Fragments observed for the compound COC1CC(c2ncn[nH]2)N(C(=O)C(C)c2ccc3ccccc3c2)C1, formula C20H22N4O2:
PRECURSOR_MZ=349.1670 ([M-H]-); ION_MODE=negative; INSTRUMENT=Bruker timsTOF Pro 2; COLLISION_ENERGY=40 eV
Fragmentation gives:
[
> 93.021; 3
> 106.041; 3
> 108.057; 12
> 118.041; 3
> 133.052; 6
> 135.068; 36
> 155.087; 6
> 161.047; 5
> 167.094; 100
]
CCS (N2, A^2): 192.9
